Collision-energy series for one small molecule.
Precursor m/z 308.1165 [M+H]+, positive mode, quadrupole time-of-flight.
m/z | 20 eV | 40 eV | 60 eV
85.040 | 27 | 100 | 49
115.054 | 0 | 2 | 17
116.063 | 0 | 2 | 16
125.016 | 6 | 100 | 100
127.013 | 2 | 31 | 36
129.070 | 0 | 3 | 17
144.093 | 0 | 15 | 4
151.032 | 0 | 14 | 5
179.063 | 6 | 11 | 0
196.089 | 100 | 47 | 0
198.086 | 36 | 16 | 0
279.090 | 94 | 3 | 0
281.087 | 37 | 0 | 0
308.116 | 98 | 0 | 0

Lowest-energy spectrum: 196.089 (C11H15ClN+) on top. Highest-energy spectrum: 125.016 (C7H6Cl+) on top.
- Main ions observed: 279.090 C14H16ClN2O2+, 196.089 C11H15ClN+, 179.063 C11H12Cl+, 151.032 C9H8Cl+, 144.093 C11H12+, 129.070 C10H9+, 125.016 C7H6Cl+, 116.063 C9H8+
- What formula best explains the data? C15H18ClN3O2
- What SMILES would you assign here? O=C1NCC(C(=O)N2CCCC2Cc2ccccc2Cl)N1
- Any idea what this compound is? 4-{2-[(2-chlorophenyl)methyl]pyrrolidine-1-carbonyl}imidazolidin-2-one
